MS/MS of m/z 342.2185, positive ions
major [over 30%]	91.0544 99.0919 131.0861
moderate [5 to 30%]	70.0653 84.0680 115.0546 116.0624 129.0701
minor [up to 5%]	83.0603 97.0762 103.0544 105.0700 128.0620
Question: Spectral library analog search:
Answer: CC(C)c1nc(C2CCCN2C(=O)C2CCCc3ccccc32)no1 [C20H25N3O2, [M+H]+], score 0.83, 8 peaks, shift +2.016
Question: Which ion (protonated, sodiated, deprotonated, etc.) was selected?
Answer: [M+H]+
Question: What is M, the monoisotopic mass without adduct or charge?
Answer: 341.2103
Question: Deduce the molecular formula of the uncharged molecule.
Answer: C20H27N3O2
Question: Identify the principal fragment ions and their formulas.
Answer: 131.0861 C10H11+, 99.0919 C5H11N2+, 91.0544 C7H7+
Question: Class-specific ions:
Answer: 91.0544 = benzyl/tropylium
Question: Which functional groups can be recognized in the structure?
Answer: amide, tertiary amine, benzene ring, piperazine
Question: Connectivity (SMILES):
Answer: O=C(CN1CCN(C(=O)Cc2ccc3c(c2)CCC3)CC1)NC1CC1
Question: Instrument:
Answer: Bruker timsTOF Pro 2
Question: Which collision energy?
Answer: 60 eV
Question: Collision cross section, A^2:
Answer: 189.2
